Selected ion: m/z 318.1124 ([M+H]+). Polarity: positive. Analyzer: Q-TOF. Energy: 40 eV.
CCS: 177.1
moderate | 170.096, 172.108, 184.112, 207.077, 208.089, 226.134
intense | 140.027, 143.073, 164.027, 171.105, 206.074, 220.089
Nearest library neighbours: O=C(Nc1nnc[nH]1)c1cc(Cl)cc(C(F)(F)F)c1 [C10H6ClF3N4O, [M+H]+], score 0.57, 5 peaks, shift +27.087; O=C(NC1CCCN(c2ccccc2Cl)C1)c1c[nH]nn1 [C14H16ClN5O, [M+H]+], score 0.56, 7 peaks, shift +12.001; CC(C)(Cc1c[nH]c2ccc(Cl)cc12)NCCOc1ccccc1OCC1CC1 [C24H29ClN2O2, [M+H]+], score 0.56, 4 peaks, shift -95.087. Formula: C15H16ClN5O. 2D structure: O=C(Cn1cnnn1)N1CC2(CCCC2)c2cccc(Cl)c21.
